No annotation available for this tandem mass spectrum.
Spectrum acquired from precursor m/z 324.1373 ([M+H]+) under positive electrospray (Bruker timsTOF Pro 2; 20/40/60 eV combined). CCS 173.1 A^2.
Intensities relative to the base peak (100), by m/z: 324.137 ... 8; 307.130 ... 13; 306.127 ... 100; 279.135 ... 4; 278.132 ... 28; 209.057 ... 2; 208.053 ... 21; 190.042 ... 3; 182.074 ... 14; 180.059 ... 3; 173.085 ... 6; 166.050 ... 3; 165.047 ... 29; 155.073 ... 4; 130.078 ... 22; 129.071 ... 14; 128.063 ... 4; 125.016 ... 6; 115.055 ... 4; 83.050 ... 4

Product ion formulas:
306.127 C17H21ClNO2+, 278.132 C16H21ClNO+, 165.047 C10H10Cl+
Which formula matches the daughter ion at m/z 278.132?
C16H21ClNO+
Characteristic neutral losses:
H2O (water) to 306.127, CH2O2 (formic acid (or H2O + CO)) to 278.132
Any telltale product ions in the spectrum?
125.016 = chlorobenzyl
Which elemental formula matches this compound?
C17H22ClNO3
Ring/double-bond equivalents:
7
Known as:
5-(8-chloro-4-methyl-1,2,3,4-tetrahydroisoquinolin-2-yl)-3,3-dimethyl-5-oxopentanoic acid
Suggested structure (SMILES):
CC1CN(C(=O)CC(C)(C)CC(=O)O)Cc2c(Cl)cccc21
